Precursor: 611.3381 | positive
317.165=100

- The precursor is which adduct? [2M+Na]+
- MolecularFormula: C16H23FN2O2
- MS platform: Bruker timsTOF Pro 2
- Energy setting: 20/40/60 eV combined
- CCS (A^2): 232.3
